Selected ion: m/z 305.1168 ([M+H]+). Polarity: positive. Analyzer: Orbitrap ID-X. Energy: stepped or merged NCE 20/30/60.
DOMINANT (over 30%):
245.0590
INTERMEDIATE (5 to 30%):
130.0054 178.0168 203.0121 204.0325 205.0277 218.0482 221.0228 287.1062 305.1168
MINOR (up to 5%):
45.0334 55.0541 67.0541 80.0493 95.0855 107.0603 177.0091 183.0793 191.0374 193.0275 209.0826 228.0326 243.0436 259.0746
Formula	C15H17ClN4O
Smiles	CC(O)CC1CCCN1c1nc2cc(Cl)ccn2c1C#N
